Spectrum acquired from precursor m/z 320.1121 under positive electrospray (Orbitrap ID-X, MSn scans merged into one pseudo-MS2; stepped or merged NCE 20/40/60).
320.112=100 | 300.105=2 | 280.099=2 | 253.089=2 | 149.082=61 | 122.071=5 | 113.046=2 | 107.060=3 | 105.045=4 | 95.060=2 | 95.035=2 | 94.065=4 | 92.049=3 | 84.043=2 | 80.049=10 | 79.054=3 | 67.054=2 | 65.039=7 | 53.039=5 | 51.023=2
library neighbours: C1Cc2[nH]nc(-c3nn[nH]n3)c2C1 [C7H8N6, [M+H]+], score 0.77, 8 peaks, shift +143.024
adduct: [M+H]+
neutral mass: 319.1045
formula: C15H12F3N5
fragments: 94.065 C6H8N+; 92.049 C6H6N+
rdbe: 11
smiles: c1(C(F)(F)F)cccc(Nc2c3c(nc4ncnn24)CCC3)c1
